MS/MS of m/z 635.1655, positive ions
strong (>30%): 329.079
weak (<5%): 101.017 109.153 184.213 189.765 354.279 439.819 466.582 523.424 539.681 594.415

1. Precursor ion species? [2M+Na]+
2. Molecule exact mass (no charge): 306.0884
3. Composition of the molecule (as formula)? C14H15ClN4O2
4. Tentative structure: O=C(NCc1nnc(C2CCOC2)[nH]1)c1cccc(Cl)c1
5. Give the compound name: 3-chloro-N-{[5-(oxolan-3-yl)-4H-1,2,4-triazol-3-yl]methyl}benzamide
6. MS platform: Bruker timsTOF Pro 2
7. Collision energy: 20/40/60 eV combined
8. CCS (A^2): 225.4
